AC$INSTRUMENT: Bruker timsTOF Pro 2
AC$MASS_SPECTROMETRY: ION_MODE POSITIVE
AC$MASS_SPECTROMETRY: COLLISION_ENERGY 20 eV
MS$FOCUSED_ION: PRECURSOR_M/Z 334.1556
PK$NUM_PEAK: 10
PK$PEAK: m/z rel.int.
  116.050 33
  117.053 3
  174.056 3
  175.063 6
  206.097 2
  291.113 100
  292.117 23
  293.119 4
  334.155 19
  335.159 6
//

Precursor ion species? [M+H]+. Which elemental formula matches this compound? C20H19N3O2. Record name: N-[(3-cyanophenyl)methyl]-N,2-dimethyl-1-oxo-1,2,3,4-tetrahydroisoquinoline-4-carboxamide. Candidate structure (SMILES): CN1CC(C(=O)N(C)Cc2cccc(C#N)c2)c2ccccc2C1=O.
